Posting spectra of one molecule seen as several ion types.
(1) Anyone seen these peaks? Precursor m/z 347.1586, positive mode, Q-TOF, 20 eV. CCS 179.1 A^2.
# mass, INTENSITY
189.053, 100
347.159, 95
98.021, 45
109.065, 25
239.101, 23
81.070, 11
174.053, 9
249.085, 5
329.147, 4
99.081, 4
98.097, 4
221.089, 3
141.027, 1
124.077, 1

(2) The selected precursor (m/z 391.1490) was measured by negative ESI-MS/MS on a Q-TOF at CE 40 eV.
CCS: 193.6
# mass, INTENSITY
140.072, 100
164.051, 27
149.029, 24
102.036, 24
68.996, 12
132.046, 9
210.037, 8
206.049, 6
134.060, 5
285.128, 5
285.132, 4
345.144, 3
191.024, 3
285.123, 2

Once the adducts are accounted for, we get 346.1513 from 347.1586 as [M+H]+, 346.1508 from 391.1490 as [M+HCOO]-.
- What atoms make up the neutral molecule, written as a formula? C16H21F3N2O3
- Which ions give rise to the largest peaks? from the [M+HCOO]- precursor, 210.037 C10H6F2NO2-; 164.051 C9H7FNO-; 140.072 C7H10NO2-; 132.046 C8H6NO-; 68.996 CF3-
- Suggested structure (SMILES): COc1ccc(C(NC(=O)NC2CCC(O)CC2)C(F)(F)F)cc1
